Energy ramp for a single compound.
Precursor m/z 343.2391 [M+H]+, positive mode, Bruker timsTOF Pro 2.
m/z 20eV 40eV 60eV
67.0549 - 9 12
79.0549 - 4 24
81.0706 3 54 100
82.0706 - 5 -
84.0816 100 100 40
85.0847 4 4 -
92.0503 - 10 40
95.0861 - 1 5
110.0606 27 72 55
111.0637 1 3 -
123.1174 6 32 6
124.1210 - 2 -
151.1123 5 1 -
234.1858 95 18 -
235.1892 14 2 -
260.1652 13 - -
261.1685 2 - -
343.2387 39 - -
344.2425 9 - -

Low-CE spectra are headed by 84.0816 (C5H10N+); high-CE spectra are headed by 81.0706 (C6H9+).
1. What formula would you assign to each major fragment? 260.1652 C16H22NO2+; 234.1858 C15H24NO+; 123.1174 C9H15+; 110.0606 C6H8NO+; 92.0503 C6H6N+; 84.0816 C5H10N+; 81.0706 C6H9+; 79.0549 C6H7+
2. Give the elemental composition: C21H30N2O2
3. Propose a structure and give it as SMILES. Cc1ccnc(OC2CCN(C(=O)C3CCC4(CCC4)CC3)CC2)c1
